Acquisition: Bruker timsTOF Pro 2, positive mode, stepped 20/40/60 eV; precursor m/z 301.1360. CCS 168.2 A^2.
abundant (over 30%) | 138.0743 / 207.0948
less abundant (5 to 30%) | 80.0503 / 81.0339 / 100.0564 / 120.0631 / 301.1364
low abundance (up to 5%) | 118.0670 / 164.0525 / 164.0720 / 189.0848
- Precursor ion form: [M+H]+
- Write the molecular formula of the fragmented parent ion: C14H19F2N2O3+
- m/z 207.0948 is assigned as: C8H13F2N2O2+
- Elemental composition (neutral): C14H18F2N2O3
- Output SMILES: C(O)C1CC(F)(F)CN1C(=O)NCCOc1ccccc1
